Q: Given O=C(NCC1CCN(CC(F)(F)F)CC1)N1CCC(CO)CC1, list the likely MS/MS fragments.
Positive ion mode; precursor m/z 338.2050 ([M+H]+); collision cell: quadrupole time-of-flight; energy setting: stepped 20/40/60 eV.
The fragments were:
69.0699	27 "C5H9+"
79.0549	47
81.0700	85 "C6H9+"
98.0973	41 "C6H12N+"
99.0811	47 "C6H11O+"
112.0379	45 "C3H5F3N+"
116.1079	464 "C6H14NO+"
126.0532	97 "C4H7F3N+"
142.0871	182 "C7H12NO2+"
180.1001	253 "C8H13F3N+"
223.1059	1000 "C9H14F3N2O+"
338.2057	96 "C15H27F3N3O2+"
CCS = 175.3
